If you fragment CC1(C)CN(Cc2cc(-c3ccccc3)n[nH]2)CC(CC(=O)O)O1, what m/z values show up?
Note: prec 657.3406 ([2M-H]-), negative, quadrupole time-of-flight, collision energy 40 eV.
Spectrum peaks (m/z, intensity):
strong (>30%): 328.1672 [C18H22N3O3-]
medium (5-30%): 172.0981 [C8H14NO3-] 284.1776 [C17H22N3O-]
weak (<5%): 226.1355 [C14H16N3-]
